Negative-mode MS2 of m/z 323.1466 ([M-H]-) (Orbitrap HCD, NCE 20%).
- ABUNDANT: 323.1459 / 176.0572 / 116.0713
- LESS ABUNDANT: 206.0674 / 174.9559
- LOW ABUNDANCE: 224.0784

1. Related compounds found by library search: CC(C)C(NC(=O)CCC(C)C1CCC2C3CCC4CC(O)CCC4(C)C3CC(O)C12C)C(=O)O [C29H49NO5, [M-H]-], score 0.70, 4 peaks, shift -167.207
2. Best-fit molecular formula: C13H20N6O4
3. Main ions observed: 224.0784 C8H10N5O3-, 206.0674 C8H8N5O2-, 176.0572 C7H6N5O-, 116.0713 C5H10NO2-
4. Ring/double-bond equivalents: 7
5. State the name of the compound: Valacyclovir
6. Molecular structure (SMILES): CC(C)C(N)C(=O)OCCOCn1cnc2c(=O)nc(N)[nH]c21
